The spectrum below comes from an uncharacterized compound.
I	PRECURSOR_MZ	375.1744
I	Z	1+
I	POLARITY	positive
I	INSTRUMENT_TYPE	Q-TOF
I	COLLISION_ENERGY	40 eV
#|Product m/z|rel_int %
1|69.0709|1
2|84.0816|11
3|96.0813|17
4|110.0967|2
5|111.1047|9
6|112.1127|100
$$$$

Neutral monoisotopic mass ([M+H]+): 375.1744 - 1.0073 = 374.1671 Da
There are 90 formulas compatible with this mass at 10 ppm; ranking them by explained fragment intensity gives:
C13H26N8OS2 +0.1 ppm, 100%
C10H22ClF3N10 +0.5 ppm, 100%
C20H26N2O3S +1.9 ppm, 100%
C12H22N8O6 +2.4 ppm, 100%
C21H19FN6 +4.3 ppm, 100%
Tied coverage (C20H26N2O3S / C12H22N8O6). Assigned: C20H26N2O3S | +1.9 ppm | RDBE 9
My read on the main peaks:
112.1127 C7H14N+, loss of C13H13NO3S
111.1047 C7H13N+, loss of C13H14NO3S
96.0813 C6H10N+, loss of C14H17NO3S
84.0816 C5H10N+, loss of C15H17NO3S; tetrahydropyridinium (piperidine type)
Fragments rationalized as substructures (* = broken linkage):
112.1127 *C1CCN(CC)CC1
111.1047 *C1CCN(CC)CC1
96.0813 *CN1CCC(*)CC1
Best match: N-(1-ethylpiperidin-4-yl)-2-methoxy-N-phenylbenzene-1-sulfonamide (C20H26N2O3S), SMILES CCN1CCC(N(c2ccccc2)S(=O)(=O)c2ccccc2OC)CC1
